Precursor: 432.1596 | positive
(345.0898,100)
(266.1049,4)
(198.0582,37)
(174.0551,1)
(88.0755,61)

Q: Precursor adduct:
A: [M+H]+
Q: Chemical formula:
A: C21H25N3O5S
Q: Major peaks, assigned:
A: 345.0898 C17H17N2O4S+, 198.0582 C9H12NO2S+, 88.0755 C4H10NO+
Q: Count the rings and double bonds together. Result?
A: 11
Q: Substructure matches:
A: amide; aniline nitrogen; sulfonamide; benzene ring; morpholine
Q: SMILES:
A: N1(C(=O)c2ccccc2NC(=O)C(C)N(c2ccccc2)S(C)(=O)=O)CCOCC1
Q: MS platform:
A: Orbitrap ID-X
Q: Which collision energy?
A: NCE 15%
